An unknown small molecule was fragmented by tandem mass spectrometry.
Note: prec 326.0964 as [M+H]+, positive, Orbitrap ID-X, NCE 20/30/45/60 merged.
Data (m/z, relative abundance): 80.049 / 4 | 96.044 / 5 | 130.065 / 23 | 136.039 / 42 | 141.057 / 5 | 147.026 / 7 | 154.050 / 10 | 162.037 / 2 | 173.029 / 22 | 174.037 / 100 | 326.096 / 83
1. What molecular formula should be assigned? C17H15N3O2S
2. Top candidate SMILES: COc1ncccc1C(=O)NCc1cccnc1-c1ccsc1
